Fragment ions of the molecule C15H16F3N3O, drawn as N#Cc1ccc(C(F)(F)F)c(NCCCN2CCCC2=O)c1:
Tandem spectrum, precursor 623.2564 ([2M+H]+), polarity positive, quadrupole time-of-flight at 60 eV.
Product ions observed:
#Mass,intensity,label
86.061,78,C4H8NO+
98.060,329,C5H8NO+
126.091,999,C7H12NO+
207.073,126,C11H9F2N2+
272.125,98,
CCS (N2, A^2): 225.2
